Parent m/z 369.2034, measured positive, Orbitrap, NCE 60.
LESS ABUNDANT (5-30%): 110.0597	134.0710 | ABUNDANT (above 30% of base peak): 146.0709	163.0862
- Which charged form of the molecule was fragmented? [M+H]+
- State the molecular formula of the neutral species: C19H24N6O2
- Major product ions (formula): 163.0862 C9H11N2O+; 146.0709 C8H8N3+; 134.0710 C7H8N3+
- Canonical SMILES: CCn1nc2c(c1C(=O)NCc1nnc3ccc(C)cn13)CC(C)OC2C
